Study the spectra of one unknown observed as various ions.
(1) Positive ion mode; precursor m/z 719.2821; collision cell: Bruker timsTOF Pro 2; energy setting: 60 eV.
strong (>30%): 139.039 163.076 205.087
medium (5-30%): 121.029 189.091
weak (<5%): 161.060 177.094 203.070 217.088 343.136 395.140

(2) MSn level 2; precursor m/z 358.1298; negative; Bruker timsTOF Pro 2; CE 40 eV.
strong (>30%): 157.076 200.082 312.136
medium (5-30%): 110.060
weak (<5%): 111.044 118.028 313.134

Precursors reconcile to 359.1374 from 719.2821 as [2M+H]+, 359.1371 from 358.1298 as [M-H]-.
formula: C19H21NO6
fragments: from the [M-H]- precursor, 312.136 C19H20O4-, 200.082 C13H12O2-, 118.028 C7H4NO-, 111.044 C6H7O2-, 110.060 C6H8NO-
smiles: Cc1oc(CNC(=O)CCc2ccc3c(c2)OCCCO3)cc1C(=O)O
